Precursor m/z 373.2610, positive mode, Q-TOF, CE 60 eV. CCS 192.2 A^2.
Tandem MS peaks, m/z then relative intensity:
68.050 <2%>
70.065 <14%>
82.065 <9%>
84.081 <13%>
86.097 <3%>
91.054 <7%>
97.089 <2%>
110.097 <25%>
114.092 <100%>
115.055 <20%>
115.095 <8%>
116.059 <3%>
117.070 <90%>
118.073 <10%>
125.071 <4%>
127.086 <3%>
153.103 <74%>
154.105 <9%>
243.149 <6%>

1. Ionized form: [M+H]+
2. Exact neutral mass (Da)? 372.2525
3. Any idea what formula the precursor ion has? C21H33N4O2+
4. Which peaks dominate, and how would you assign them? 153.103 C8H13N2O+; 117.070 C9H9+; 115.055 C9H7+; 114.092 C6H12NO+; 110.097 C7H12N+
5. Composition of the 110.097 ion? C7H12N+
6. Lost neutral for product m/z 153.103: C13H20N2O
7. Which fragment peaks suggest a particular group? 91.054 = benzyl/tropylium; 84.081 = tetrahydropyridinium (piperidine type)
8. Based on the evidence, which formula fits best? C21H32N4O2
9. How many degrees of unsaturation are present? 8
10. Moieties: tertiary amine; urea; benzene ring; piperidine; morpholine
11. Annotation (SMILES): CC1c2ccccc2CN1C(=O)NC1CCCN(CCN2CCOCC2)C1
